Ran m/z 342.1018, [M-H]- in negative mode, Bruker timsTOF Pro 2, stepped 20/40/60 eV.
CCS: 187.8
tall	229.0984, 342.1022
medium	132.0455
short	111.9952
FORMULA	C18H18ClN3O2
RDBE	11
GROUPS	amide; benzene ring; pyridine; aryl chloride
SMILES	Cc1ccc(C(=O)NCC2CC2)cc1NC(=O)c1ccncc1Cl
